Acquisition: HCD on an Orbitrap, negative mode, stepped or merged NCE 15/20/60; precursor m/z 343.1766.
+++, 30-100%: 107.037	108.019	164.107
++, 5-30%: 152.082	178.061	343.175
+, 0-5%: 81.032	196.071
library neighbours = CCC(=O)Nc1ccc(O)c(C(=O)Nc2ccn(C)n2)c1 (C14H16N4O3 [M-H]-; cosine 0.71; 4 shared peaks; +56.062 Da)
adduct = [M-H]-
neutral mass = 344.1848
candidate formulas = C13H24F4N4O2 (+1.0 ppm), C18H24N4O3 (-2.8 ppm), C11H29FN6OS2 (+3.0 ppm); 22 CHNOPSFCl formulas within 5 ppm
formula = C18H24N4O3
precursor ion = C18H23N4O3-
fragments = 178.061 C8H8N3O2-; 152.082 C7H10N3O-; 108.019 C4H2N3O-
smiles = CCCCOc1ccc(NC(=O)Nc2cnn(C3CCOC3)c2)cc1
